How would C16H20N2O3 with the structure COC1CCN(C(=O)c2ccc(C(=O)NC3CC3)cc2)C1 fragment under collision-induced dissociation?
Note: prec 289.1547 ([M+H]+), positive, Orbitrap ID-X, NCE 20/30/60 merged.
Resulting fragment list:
188.0708 (rel. 100) 104.0256 (rel. 32) 289.1553 (rel. 29) 160.0758 (rel. 13) 115.0542 (rel. 11) 136.0155 (rel. 9) 132.0206 (rel. 8) 133.0648 (rel. 5) 117.0573 (rel. 5) 56.0495 (rel. 4) 145.0523 (rel. 4) 132.0808 (rel. 3) 105.0698 (rel. 3) 169.0610 (rel. 2)
